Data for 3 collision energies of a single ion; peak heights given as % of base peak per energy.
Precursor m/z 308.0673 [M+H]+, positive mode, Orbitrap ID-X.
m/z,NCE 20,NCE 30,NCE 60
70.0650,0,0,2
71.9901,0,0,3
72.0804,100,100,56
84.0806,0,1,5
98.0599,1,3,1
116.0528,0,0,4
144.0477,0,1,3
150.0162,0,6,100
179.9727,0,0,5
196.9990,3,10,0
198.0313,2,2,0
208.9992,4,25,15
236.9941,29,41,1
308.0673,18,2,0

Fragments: 236.9941 C7H4F3N2O2S+, 208.9992 C6H4F3N2OS+, 72.0804 C4H10N+
Formula: C11H12F3N3O2S
Smiles: O=C(CSc1nc(=O)cc(C(F)(F)F)[nH]1)N1CCCC1
